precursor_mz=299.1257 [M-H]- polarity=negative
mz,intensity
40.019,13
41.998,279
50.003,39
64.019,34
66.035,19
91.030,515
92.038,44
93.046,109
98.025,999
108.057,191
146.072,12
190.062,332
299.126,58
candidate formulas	C14H16N6O2 (-1.7 ppm), C13H20N2O6 (+2.8 ppm), C12H25ClO6 (-3.3 ppm), C11H22F2N2O3S (+3.5 ppm), C8H22Cl2N8 (-4.9 ppm); 17 CHNOPSFCl formulas within 5 ppm
formula	C14H16N6O2
precursor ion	C14H15N6O2-
fragments	190.062 C9H8N3O2-; 98.025 C4H4NO2-; 91.030 C5H3N2-
rdbe	10
smiles	O=C(CCC(=O)NN=Cc1ccc[nH]1)NN=Cc1ccc[nH]1
name	N'1,N'4-bis(1H-pyrrol-2-ylmethylene)succinohydrazide
instrument	Orbitrap ID-X, MSn scans merged into one pseudo-MS2
collision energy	stepped or merged NCE 15/20/40/60
